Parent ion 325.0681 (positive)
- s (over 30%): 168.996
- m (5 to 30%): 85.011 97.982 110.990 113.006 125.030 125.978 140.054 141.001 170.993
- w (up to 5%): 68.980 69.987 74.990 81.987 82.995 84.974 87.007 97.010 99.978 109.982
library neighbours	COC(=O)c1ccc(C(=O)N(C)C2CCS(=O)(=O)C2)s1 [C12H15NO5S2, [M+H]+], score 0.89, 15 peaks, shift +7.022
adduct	[M+H]+
candidate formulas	C7H13F4N4O4P (-0.7 ppm), C14H16N2O3S2 (+1.8 ppm), C15H17O4PS (+7.1 ppm); 91 CHNOPSFCl formulas within 10 ppm
formula	C14H16N2O3S2
smiles	CCc1nc(CCNC(=O)c2ccc(C(=O)OC)s2)cs1
instrument	Bruker timsTOF Pro 2
collision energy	60 eV
ccs	176.2
